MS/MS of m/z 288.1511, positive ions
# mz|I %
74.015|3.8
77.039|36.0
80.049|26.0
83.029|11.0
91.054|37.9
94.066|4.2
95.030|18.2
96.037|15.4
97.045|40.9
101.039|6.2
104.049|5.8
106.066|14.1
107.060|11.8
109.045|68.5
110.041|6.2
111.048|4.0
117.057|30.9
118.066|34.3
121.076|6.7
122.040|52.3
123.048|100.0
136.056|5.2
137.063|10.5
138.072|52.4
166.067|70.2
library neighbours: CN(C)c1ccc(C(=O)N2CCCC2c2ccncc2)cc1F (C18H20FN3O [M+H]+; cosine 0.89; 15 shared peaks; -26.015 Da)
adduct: [M+H]+
formula: C16H18FN3O
precursor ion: C16H19FN3O+
fragments: 166.067 C9H9FNO+, 138.072 C8H9FN+, 123.048 C7H6FN+, 122.040 C7H5FN+, 109.045 C7H6F+, 97.045 C6H6F+, 91.054 C7H7+, 77.039 C6H5+
groups: amide, aniline nitrogen, benzene ring, pyridine, aryl fluoride
smiles: C(=O)(NC(C)c1ccncc1)c1ccc(N(C)C)c(F)c1
instrument: Bruker timsTOF Pro 2
collision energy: 60 eV
ccs: 175.3
